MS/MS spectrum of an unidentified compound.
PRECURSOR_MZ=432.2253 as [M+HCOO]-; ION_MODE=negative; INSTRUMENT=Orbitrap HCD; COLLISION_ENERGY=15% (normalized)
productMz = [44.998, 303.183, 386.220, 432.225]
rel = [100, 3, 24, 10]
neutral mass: 387.2270
precursor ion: C21H30N5O5-
fragments: 386.220 C20H28N5O3-, 303.183 C16H23N4O2-
neutral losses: CH2O2 (formic acid from the adduct) to 386.220
formula: C20H29N5O3
rdbe: 9
groups: amide, lactam, piperidine, imidazole
smiles: Cn1cncc1C1C(C(=O)N2CCCC(CC(N)=O)C2)CCC(=O)N1C1CC1
